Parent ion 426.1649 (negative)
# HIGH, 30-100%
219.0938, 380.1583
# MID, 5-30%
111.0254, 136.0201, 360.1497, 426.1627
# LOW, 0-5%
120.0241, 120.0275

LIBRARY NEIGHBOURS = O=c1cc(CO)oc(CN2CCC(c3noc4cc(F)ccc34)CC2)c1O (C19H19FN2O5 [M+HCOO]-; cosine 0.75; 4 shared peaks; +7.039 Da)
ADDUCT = [M+HCOO]-
NEUTRAL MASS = 381.1664
CANDIDATE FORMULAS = C10H24F4N7O2P (+0.5 ppm), C19H22F3N3O2 (+0.7 ppm), C13H24F5N3O4 (-5.2 ppm); 79 CHNOPSFCl formulas within 10 ppm
FORMULA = C19H22F3N3O2
FRAGMENTS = 380.1583 C19H21F3N3O2-, 219.0938 C12H12FN2O-, 136.0201 C7H3FNO-
SMILES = O=C(NCC1CCCC1(F)F)N1CCC(c2noc3cc(F)ccc23)CC1
NAME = N-[(2,2-difluorocyclopentyl)methyl]-4-(6-fluoro-1,2-benzoxazol-3-yl)piperidine-1-carboxamide
INSTRUMENT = Bruker timsTOF Pro 2
COLLISION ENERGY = 20/40/60 eV combined
CCS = 196.0
